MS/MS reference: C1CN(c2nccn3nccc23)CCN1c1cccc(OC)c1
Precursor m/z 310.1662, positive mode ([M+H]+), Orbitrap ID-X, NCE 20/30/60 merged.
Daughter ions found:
310.1663 53
187.0978 10
176.1070 6
161.0820 100
150.0912 4
135.0674 3
134.0710 11
132.0554 3
119.0727 2
107.0601 3
93.0444 2
